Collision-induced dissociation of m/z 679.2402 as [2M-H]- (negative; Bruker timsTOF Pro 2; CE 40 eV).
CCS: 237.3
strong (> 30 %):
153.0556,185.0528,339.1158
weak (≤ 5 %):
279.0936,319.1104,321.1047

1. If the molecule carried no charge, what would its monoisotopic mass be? 340.1235
2. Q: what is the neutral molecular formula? C16H18F2N2O4
3. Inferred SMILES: CC(=O)Nc1cc(NC(=O)CC2(C(=O)O)CCCC2)c(F)cc1F
